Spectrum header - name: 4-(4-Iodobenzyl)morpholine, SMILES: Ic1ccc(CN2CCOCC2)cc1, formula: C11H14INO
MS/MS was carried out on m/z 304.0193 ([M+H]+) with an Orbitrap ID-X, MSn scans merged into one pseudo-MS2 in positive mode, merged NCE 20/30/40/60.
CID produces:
'216.9509','100'; '90.0462','52'; '89.0384','46'; '304.0193','32'; '63.0228','11'; '66.0462','4'; '64.0307','3'; '86.0598','3'
